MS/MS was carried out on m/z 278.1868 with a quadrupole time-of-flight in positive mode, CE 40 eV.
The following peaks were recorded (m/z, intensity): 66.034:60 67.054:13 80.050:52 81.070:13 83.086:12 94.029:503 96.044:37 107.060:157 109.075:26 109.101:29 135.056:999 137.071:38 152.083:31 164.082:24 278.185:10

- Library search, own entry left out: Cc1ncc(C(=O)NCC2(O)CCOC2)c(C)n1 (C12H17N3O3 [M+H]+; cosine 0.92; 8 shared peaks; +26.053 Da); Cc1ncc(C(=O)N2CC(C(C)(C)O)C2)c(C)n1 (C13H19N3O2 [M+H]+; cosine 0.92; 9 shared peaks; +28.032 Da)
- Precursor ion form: [M+H]+
- Possible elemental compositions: C15H23N3O2 (+1.8 ppm), C12H24FN3O3 (-2.3 ppm), C10H24ClN7 (+4.9 ppm), C8H20FN9O (+7.4 ppm); 7 CHNOPSFCl formulas within 10 ppm
- Top-ranked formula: C15H23N3O2
- Structure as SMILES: CC(C)C1OCCC1CNC(=O)c1cnc(C)nc1C
